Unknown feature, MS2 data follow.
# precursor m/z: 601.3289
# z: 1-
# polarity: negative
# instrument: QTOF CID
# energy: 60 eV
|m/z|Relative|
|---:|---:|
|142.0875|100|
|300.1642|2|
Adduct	[2M-H]-
Formula	C18H23NO3
Smiles	CC1CCC(C(=O)O)CN1C(=O)Cc1ccc2c(c1)CCC2
Name	1-[2-(2,3-dihydro-1H-inden-5-yl)acetyl]-6-methylpiperidine-3-carboxylic acid
